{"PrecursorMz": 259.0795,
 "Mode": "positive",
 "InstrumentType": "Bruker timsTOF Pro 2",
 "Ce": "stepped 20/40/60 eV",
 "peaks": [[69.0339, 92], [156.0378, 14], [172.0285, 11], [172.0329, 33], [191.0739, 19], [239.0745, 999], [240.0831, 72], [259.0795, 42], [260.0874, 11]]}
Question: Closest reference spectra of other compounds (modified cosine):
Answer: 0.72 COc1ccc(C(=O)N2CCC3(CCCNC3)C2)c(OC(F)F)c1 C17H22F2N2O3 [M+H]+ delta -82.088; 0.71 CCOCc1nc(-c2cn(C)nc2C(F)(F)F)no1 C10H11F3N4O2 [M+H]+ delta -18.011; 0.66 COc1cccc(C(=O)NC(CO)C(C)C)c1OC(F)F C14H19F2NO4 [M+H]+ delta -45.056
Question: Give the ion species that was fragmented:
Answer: [M+H-CH3OH]+
Question: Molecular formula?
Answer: C11H13F3N4O2
Question: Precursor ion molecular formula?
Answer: C10H10F3N4O+
Question: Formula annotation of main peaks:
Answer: 240.0831 C10H10F2N4O+; 239.0745 C10H9F2N4O+
Question: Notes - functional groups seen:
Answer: methoxy, pyrazole, trifluoromethyl
Question: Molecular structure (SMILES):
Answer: COC(C)(C)c1nc(-c2cn(C)nc2C(F)(F)F)no1
